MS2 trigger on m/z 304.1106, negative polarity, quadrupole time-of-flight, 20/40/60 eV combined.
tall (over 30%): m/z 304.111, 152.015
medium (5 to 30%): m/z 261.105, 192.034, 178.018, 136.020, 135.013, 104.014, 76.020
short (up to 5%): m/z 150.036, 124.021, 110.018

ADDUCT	[M-H]-
NEUTRAL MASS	305.1176
FORMULA	C15H16FN3O3
RDBE	9
SMILES	O=C(Cc1noc(-c2ccc(O)cc2F)n1)NC1CCCC1
NAME	N-cyclopentyl-2-[5-(2-fluoro-4-hydroxyphenyl)-1,2,4-oxadiazol-3-yl]acetamide
